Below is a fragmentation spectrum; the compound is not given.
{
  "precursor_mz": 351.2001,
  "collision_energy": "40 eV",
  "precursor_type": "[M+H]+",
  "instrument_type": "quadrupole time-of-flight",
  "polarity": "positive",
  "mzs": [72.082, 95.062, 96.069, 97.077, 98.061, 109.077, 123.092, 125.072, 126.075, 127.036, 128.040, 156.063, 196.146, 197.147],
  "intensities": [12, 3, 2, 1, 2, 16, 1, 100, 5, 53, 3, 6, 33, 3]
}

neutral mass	350.1918
precursor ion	C18H25F2N4O+
fragments	196.146 C10H18N3O+; 156.063 C8H8F2N+; 127.036 C7H5F2+; 125.072 C6H9N2O+; 72.082 C4H10N+
formula	C18H24F2N4O
rdbe	8
groups	secondary amine; tertiary amine; benzene ring; morpholine; pyrazole; aryl fluoride
smiles	CCN1CCOC(CNCc2ccc(F)c(F)c2)C1c1cnn(C)c1
name	[(3,4-difluorophenyl)methyl]({[(2S,3S)-4-ethyl-3-(1-methyl-1H-pyrazol-4-yl)morpholin-2-yl]methyl})amine
